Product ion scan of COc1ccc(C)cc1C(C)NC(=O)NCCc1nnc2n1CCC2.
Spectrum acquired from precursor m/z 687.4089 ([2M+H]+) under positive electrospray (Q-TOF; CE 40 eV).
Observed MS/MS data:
149.095 2
153.114 35
179.093 100
196.120 36
344.207 69
